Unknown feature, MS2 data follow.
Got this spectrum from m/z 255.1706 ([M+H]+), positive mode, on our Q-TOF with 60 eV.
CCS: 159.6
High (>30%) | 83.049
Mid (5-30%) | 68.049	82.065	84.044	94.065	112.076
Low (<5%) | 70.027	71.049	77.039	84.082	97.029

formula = C13H22N2O3
smiles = CC1(C)CN(C(=O)C23CNCC2CCO3)CCO1
